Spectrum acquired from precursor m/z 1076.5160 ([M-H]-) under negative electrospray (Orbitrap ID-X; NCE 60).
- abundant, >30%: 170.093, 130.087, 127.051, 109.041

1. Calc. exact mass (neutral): 1077.5243
2. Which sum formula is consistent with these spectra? C50H71N13O14
3. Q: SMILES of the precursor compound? CCC(C)C(NC(=O)C(Cc1ccccc1)NC(=O)C(CCC(N)=O)NC(=O)CNC(=O)C(CC(N)=O)NC(=O)C(CCC(N)=O)NC(=O)C1CCCN1C(=O)C(CCC(N)=O)NC(=O)C(N)Cc1ccccc1)C(=O)O
4. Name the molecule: Nucleoprotein (396-404)
